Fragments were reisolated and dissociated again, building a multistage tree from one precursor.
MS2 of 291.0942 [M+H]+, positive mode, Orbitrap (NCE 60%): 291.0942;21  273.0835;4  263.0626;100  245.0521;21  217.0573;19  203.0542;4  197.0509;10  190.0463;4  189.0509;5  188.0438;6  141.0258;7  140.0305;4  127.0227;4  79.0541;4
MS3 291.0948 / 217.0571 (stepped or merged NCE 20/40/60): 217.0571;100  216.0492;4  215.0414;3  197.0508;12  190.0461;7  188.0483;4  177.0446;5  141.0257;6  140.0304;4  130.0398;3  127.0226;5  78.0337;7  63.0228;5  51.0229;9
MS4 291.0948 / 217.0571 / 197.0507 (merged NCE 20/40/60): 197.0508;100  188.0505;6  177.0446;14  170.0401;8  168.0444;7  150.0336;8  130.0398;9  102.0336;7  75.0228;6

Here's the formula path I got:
C15H13F2N2O2+, minus C3H6O2 gives C12H7F2N2+, minus FH gives C12H6FN2+
FORMULA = C15H12F2N2O2
SMILES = O=C(O)c1nn(-c2ccc(F)cc2F)c2c1C1CCC2C1
